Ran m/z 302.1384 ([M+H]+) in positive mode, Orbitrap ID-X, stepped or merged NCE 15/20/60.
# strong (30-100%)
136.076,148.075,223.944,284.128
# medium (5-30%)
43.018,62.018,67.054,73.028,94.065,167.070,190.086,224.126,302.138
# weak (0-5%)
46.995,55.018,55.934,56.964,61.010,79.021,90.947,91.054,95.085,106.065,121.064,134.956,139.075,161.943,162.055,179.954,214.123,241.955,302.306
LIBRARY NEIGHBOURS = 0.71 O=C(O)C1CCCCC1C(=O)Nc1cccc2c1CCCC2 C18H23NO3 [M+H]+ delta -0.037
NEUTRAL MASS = 301.1314
FORMULA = C17H19NO4
RDBE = 9
SMILES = CC(=O)c1cccc(NC(=O)C2C3CCC(C3)C2C(=O)O)c1
